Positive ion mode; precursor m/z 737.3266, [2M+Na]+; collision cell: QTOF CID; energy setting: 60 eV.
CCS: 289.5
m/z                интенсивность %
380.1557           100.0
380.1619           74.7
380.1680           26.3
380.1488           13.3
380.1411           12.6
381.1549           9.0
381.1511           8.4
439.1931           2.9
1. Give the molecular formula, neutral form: C19H23N3O4
